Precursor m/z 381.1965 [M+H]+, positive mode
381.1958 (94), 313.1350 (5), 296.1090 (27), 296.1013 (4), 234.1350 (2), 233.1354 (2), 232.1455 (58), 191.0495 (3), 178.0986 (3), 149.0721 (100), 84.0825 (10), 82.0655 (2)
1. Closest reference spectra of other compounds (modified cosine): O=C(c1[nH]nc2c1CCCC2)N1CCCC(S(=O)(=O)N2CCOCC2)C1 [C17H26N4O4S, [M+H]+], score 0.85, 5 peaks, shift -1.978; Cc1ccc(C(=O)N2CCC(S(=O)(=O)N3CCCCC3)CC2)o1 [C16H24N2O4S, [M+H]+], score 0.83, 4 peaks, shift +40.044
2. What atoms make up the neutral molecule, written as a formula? C18H28N4O3S
3. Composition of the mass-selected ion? C18H29N4O3S+
4. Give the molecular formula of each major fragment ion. 232.1455 C13H18N3O+, 178.0986 C9H12N3O+, 149.0721 C8H9N2O+, 84.0825 C5H10N+
5. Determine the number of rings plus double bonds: 7
6. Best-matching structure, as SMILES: O=C(c1[nH]nc2c1CCCC2)N1CCCC(S(=O)(=O)NC2CCCC2)C1
7. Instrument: Bruker timsTOF Pro 2
8. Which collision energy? 20/40/60 eV combined
9. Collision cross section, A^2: 192.9
